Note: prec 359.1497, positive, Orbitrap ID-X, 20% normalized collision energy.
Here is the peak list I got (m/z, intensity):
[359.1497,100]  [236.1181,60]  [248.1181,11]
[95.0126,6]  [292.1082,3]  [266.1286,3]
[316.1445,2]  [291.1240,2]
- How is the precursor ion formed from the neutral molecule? [M+H]+
- Neutral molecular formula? C21H18N4O2
- In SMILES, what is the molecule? Cc1ccccc1-n1nc2c(c1-n1cccc1)CN(C(=O)c1ccco1)C2
